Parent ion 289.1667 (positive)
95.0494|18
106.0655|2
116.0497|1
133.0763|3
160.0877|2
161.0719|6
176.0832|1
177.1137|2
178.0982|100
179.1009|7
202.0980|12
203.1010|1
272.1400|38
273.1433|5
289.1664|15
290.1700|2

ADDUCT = [M+H]+
FORMULA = C15H20N4O2
FRAGMENTS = 272.1400 C15H18N3O2+; 202.0980 C11H12N3O+; 178.0982 C9H12N3O+; 161.0719 C9H9N2O+; 95.0494 C6H7O+
SMILES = CC(C)C#CC(=O)N1CCCCC1c1[nH]ncc1C(N)=O
INSTRUMENT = Bruker timsTOF Pro 2
COLLISION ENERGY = stepped 20/40/60 eV
CCS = 172.3
